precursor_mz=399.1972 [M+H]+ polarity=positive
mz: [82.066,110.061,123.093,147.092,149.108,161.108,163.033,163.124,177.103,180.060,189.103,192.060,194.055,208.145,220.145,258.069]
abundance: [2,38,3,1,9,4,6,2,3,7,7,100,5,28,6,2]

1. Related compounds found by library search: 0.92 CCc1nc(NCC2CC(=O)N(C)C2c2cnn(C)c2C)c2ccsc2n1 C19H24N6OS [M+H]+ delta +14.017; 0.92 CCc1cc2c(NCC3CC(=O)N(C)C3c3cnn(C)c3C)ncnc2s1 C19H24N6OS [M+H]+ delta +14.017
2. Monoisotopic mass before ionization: 398.1889
3. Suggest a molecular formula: C20H26N6OS
4. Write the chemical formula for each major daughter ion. 208.145 C11H18N3O+; 192.060 C9H10N3S+; 110.061 C6H8NO+
5. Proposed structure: CCc1nc(NCC2CC(=O)N(C)C2c2c(C)nn(C)c2C)c2ccsc2n1
6. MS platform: Bruker timsTOF Pro 2
7. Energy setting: 40 eV
8. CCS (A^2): 199.1
